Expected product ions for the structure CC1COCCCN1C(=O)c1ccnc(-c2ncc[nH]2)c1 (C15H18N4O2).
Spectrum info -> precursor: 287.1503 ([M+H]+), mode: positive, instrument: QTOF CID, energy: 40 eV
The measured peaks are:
117.045[9] C7H5N2+; 144.056[100] C8H6N3+; 146.072[4] C8H8N3+; 172.052[19] C9H6N3O+; 174.067[2] C9H8N3O+; 190.062[5]
201.078[15] C10H9N4O+; 229.109[3] C12H13N4O+; 287.151[4] C15H19N4O2+
